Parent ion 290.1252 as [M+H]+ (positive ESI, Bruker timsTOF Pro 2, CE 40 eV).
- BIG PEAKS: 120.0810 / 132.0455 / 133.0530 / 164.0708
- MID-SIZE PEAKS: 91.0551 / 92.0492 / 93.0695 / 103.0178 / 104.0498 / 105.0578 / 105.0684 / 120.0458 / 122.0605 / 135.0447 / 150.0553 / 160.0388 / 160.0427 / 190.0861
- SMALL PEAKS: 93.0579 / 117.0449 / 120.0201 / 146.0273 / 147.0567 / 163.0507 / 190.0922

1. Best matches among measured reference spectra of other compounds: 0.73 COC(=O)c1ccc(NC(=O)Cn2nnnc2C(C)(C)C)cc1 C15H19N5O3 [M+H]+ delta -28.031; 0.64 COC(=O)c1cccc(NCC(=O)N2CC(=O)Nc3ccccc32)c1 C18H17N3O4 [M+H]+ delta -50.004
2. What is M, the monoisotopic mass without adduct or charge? 289.1175
3. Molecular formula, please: C13H15N5O3
4. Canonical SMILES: CCc1nnnn1CC(=O)Nc1ccc(C(=O)OC)cc1
